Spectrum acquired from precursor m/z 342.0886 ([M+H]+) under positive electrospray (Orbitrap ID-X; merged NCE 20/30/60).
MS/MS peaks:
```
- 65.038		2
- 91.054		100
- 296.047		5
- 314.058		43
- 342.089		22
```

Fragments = 314.058 C17H13ClNO3+; 296.047 C17H11ClNO2+; 91.054 C7H7+
Neutral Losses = C2H4 (ethylene) to 314.058; C2H6O (ethanol) to 296.047
Formula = C19H16ClNO3
Rdbe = 12
Groups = ester, benzene ring, pyridine, aryl chloride
Smiles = CCOC(=O)c1cnc2cc(Cl)ccc2c1OCc1ccccc1
